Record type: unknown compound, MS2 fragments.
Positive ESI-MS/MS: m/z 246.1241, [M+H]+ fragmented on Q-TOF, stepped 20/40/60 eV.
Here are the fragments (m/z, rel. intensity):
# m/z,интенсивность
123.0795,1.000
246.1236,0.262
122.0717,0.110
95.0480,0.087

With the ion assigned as [M+H]+, the free molecule has mass 246.1241 - 1.0073 = 245.1168.
Accurate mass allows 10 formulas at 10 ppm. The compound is C13H15N3O2 (+1.6 ppm, 8 rings plus double bonds).
Fragment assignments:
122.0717 C6H8N3+, loss of C7H8O2
95.0480 C6H7O+, loss of C7H9N3O
Verdict: COc1ccc(OCc2nnc3n2CCC3)cc1 (formula C13H15N3O2).
